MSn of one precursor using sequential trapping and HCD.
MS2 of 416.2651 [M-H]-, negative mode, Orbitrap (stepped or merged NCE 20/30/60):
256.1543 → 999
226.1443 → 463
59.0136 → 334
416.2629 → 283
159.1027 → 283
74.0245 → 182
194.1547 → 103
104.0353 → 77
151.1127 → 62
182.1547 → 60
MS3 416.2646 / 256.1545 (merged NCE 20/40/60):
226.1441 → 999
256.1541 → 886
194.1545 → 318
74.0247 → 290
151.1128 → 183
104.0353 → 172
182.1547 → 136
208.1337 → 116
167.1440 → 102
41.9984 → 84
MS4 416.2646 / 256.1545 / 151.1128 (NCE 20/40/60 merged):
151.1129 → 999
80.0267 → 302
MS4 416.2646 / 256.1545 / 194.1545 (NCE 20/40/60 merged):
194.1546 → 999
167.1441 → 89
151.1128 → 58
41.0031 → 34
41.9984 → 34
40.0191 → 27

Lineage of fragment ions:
C21H38NO7-, minus C8H16O3 gives C13H22NO4-, minus C3H7NO3 gives C10H15O-
C21H38NO7-, minus C8H16O3 gives C13H22NO4-, minus CH2O3 gives C12H20NO-
- Assigned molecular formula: C21H39NO7
- Structure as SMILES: CC(C)CCCCC(CC(=O)NC(CO)C(=O)O)OC(=O)CC(O)CCC(C)C
- Can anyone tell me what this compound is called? 3-hydroxy-2-[[3-(3-hydroxy-6-methylheptanoyl)oxy-8-methylnonanoyl]amino]propanoic acid
